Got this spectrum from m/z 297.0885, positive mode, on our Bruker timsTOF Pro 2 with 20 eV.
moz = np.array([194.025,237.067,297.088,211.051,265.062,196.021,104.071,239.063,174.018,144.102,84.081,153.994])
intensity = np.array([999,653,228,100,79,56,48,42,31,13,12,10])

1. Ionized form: [M+H]+
2. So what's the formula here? C11H15F3N2O2S
3. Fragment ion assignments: 265.062 C10H12F3N2OS+; 237.067 C9H12F3N2S+; 211.051 C7H10F3N2S+; 194.025 C7H7F3NS+; 174.018 C7H6F2NS+; 104.071 C4H10NO2+
4. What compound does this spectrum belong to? 2-methoxy-N-{1-[4-(trifluoromethyl)-1,3-thiazol-2-yl]propyl}propanamide
5. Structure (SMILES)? CCC(NC(=O)C(C)OC)c1nc(C(F)(F)F)cs1
